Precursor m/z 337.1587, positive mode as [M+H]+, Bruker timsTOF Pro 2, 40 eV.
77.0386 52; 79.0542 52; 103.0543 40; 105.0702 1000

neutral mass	336.1508
formula	C17H24N2O3S
diagnostic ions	77.0386 = phenyl
smiles	Cc1cccc(CN2CCN(C(=O)C3CCS(=O)(=O)C3)CC2)c1
